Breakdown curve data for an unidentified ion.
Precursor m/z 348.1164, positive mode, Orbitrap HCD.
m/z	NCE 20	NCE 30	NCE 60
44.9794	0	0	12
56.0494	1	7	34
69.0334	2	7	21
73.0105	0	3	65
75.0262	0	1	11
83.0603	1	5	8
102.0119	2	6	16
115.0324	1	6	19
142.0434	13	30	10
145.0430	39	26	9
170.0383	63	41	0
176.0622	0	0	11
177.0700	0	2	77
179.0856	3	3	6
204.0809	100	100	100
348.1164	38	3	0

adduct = [M+H]+
formula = C20H17N3OS
smiles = CCC1SC(NN=Cc2c3ccccc3cc3ccccc23)=NC1=O
